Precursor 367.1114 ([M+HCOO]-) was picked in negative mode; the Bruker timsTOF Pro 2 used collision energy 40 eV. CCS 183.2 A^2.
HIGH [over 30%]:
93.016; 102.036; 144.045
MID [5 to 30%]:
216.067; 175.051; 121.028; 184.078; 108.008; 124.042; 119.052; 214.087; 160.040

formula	C16H16F2N2O3
smiles	O=C(CCc1ncc(-c2ccccc2)o1)N1CC(O)(C(F)F)C1
name	1-[3-(difluoromethyl)-3-hydroxyazetidin-1-yl]-3-(5-phenyl-1,3-oxazol-2-yl)propan-1-one
